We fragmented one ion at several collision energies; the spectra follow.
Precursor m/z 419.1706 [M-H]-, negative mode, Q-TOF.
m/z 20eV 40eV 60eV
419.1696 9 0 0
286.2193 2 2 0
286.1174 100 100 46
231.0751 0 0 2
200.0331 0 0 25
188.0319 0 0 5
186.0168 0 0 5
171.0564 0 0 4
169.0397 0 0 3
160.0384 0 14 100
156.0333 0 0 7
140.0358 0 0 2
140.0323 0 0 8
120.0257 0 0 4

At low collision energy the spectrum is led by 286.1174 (C13H15F3N3O-); at high energy, 160.0384 (C7H5F3N-) takes over.
{"fragments": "286.1174 C13H15F3N3O-; 200.0331 C9H5F3NO-; 160.0384 C7H5F3N-", "formula": "C21H23F3N4O2", "smiles": "O=C(CN1CCN(C(=O)NCc2ccccc2)CC1)Nc1ccccc1C(F)(F)F"}
